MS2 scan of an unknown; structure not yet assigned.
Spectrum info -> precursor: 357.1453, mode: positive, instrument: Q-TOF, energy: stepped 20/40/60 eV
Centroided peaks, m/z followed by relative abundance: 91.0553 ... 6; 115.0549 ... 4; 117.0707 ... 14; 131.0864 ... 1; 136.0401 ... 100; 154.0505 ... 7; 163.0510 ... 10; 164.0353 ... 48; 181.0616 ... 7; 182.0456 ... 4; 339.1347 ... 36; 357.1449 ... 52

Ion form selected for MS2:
[M+H]+
Monoisotopic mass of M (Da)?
356.1372
Precursor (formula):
C19H21N2O5+
Formula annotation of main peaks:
339.1347 C19H19N2O4+; 164.0353 C8H6NO3+; 136.0401 C7H6NO2+
m/z 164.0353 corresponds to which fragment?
C8H6NO3+
Characteristic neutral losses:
H2O (water) to 339.1347
Are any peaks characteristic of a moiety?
91.0553 = benzyl/tropylium
Molecular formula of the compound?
C19H20N2O5
What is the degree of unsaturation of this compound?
11
Functional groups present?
carboxylic acid, amide, benzene ring, pyridine
Connectivity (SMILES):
O=C(O)CCC(Cc1ccccc1)NC(=O)c1cc2c(cn1)OCCO2
